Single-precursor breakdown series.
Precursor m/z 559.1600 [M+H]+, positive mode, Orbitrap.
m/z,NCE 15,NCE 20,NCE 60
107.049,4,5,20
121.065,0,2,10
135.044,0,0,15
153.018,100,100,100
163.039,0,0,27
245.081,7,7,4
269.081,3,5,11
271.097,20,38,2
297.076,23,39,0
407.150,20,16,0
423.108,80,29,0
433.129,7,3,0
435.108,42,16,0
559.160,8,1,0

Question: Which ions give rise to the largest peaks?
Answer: 435.108 C24H19O8+; 423.108 C23H19O8+; 407.150 C24H23O6+; 297.076 C17H13O5+; 271.097 C16H15O4+; 269.081 C16H13O4+; 163.039 C9H7O3+; 153.018 C7H5O4+
Question: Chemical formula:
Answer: C31H26O10
Question: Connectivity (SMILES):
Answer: COc1ccc(C2Oc3cc(O)cc(O)c3C(=O)C2c2c(O)cc3c(c2O)CC(O)C(c2ccc(O)cc2)O3)cc1
